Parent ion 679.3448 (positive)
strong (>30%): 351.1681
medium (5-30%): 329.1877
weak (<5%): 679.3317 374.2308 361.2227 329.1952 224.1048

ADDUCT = [2M+Na]+
FORMULA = C19H24N2O3
FRAGMENTS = 351.1681 C19H24N2NaO3+, 224.1048 C13H15NNaO+
SMILES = O=C(O)C1CCC(C(=O)N2CCCCc3ccccc32)N1C1CC1
NAME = 1-cyclopropyl-5-(2,3,4,5-tetrahydro-1H-1-benzazepine-1-carbonyl)pyrrolidine-2-carboxylic acid
INSTRUMENT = Bruker timsTOF Pro 2
COLLISION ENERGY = 20 eV
CCS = 250.7
